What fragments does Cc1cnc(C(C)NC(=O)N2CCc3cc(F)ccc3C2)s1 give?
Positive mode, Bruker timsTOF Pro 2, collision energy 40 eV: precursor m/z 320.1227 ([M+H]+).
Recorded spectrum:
73.010 72
126.038 999 C6H8NS+
135.061 45 C9H8F+
152.087 126 C9H11FN+
160.056 81 C10H7FN+
169.043 27 C7H9N2OS+
178.067 44 C10H9FNO+
CCS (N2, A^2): 175.9
